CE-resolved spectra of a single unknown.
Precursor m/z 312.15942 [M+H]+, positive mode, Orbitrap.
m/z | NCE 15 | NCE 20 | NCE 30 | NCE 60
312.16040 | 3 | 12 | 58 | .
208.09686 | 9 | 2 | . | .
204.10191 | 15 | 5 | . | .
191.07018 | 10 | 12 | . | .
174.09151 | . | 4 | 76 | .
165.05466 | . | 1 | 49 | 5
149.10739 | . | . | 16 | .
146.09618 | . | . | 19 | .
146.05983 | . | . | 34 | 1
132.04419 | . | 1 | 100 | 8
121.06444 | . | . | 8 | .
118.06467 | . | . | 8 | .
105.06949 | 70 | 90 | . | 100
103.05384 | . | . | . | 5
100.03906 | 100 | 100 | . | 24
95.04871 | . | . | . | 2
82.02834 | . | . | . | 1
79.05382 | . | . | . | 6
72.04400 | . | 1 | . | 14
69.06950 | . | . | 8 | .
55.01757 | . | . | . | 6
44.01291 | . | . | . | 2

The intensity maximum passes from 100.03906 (C4H6NO2+) at low energy to 105.06949 (C8H9+) at high energy.
{"formula": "C19H21NO3", "smiles": "Cc1ccc(OC(=O)CCC(=O)NC(C)c2ccccc2)cc1", "name": "4-methylphenyl 4-oxo-4-[(1-phenylethyl)amino]butanoate"}
